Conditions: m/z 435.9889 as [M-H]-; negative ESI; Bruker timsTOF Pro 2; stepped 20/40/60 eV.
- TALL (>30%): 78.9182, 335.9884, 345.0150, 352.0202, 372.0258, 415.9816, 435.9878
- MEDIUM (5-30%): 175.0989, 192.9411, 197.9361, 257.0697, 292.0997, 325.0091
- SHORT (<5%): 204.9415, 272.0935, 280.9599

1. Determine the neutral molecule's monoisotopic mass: 436.9957
2. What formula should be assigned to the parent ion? C16H12BrFN5O2S-
3. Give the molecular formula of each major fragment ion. 415.9816 C16H11BrN5O2S-, 197.9361 C7H2BrFN-, 175.0989 C9H11N4-, 78.9182 Br-
4. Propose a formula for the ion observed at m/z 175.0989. C9H11N4-
5. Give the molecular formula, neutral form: C16H13BrFN5O2S
6. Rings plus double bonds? 12
7. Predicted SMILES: CC(C)c1nnc2ccc(NS(=O)(=O)c3cc(Br)c(C#N)cc3F)cn12
